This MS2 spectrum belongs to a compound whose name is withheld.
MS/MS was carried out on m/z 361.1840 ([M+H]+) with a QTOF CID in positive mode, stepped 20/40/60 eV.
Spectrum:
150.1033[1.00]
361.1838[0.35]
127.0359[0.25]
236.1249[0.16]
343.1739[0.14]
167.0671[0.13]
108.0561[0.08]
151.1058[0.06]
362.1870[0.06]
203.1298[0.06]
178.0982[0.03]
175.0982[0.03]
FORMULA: C19H22F2N4O
GROUPS: lactam; secondary amine; benzene ring; pyrazole; aryl fluoride
SMILES: Cn1ccc(N2CCCC(NC3CC(c4cc(F)cc(F)c4)C3)C2=O)n1
